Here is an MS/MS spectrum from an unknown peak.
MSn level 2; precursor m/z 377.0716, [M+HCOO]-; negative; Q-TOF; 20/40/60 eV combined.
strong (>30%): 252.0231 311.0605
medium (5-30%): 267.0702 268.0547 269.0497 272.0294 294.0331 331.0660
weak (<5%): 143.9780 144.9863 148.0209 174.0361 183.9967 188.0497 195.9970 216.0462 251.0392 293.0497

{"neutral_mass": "332.0739", "precursor_ion": "C15H16ClF2N2O5-", "neutral_losses": "CH2O2 (formic acid from the adduct) to 331.0660", "formula": "C14H15ClF2N2O3", "smiles": "NC(=O)CC1(O)CCCN(C(=O)c2ccc(F)c(Cl)c2F)C1"}
